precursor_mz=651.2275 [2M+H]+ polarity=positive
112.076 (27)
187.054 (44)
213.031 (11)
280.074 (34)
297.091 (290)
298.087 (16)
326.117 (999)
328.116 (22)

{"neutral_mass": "325.1096", "formula": "C14H19N3O4S", "smiles": "O=C(OCC)c1sc(NC(=O)C2(C)CCC(=O)NC2)nc1C", "instrument": "Bruker timsTOF Pro 2", "collision_energy": "40 eV", "ccs": "227.7"}
